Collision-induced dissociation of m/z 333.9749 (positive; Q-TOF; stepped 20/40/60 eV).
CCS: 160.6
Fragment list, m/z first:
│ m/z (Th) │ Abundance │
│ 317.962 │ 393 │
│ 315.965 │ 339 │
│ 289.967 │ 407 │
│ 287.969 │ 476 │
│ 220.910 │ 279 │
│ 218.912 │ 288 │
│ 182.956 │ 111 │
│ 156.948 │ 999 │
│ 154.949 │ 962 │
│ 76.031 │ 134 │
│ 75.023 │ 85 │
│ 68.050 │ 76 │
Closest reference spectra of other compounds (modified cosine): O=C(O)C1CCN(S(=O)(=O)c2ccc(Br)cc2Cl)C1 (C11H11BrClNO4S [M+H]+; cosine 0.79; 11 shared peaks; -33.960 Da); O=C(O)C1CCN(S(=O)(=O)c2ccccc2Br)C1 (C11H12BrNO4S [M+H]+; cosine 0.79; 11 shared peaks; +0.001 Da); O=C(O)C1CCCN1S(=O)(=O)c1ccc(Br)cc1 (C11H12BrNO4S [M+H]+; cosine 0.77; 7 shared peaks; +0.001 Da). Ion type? [M+H]+. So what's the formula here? C11H12BrNO4S. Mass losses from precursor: H2O (water) to 315.965; CH2O2 (formic acid (or H2O + CO)) to 287.969. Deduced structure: O=C(O)C1CCN(S(=O)(=O)c2ccc(Br)cc2)C1.
